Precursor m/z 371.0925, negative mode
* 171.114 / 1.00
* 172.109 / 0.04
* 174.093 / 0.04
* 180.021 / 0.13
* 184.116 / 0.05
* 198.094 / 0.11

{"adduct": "[M-H]-", "neutral_mass": "372.1007", "candidate_formulas": "C12H22Cl2F4N2O2 (+0.9 ppm), C17H22Cl2N2O3 (-2.6 ppm), C15H18ClF5N2O (-8.1 ppm), C14H13ClN10O (+9.5 ppm); 144 CHNOPSFCl formulas within 10 ppm", "formula": "C17H22Cl2N2O3", "name": "2-({1-[2-(2,6-dichlorophenyl)propanoyl]piperidin-4-yl}(methyl)amino)acetic acid", "smiles": "C1(N(C)CC(=O)O)CCN(C(=O)C(C)c2c(Cl)cccc2Cl)CC1", "instrument": "Bruker timsTOF Pro 2", "collision_energy": "60 eV", "ccs": "178.4"}
